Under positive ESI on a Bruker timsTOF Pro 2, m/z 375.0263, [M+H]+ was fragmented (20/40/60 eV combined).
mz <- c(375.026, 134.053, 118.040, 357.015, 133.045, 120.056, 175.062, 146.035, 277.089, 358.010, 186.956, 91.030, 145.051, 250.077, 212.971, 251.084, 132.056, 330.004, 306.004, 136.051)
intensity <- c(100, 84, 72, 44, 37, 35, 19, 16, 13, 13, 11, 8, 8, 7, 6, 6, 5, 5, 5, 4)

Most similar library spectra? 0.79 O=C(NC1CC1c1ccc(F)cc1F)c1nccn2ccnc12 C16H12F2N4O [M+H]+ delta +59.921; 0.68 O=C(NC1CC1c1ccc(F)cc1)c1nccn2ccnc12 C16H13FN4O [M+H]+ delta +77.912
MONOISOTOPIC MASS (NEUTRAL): 374.0179
Formula: C16H12BrFN4O
Precursor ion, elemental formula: C16H13BrFN4O+
What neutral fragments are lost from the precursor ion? H2O (water) to 357.015
Functional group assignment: amide; benzene ring; imidazole; aryl fluoride; aryl bromide
SMILES: O=C(NC1CC1c1ccc(Br)c(F)c1)c1nccn2ccnc12
State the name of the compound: N-[(1R,2S)-2-(4-bromo-3-fluorophenyl)cyclopropyl]imidazo[1,2-a]pyrazine-8-carboxamide
